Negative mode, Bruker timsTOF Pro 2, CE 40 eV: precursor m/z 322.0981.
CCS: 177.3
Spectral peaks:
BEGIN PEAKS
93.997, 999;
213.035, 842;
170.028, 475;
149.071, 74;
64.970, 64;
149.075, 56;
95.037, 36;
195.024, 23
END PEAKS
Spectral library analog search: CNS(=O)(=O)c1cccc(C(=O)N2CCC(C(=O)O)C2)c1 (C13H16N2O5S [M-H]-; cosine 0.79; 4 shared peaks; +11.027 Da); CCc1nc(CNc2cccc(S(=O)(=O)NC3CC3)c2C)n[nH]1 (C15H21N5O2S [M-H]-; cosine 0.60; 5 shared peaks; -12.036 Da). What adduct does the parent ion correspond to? [M-H]-. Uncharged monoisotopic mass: 323.1052. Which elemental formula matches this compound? C13H17N5O3S. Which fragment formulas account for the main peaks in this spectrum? 213.035 C8H9N2O3S-; 170.028 C7H8NO2S-; 95.037 C3H3N4-; 93.997 CH4NO2S-; 64.970 HO2S-. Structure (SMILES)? CCn1cnnc1CNC(=O)c1cccc(S(=O)(=O)NC)c1.
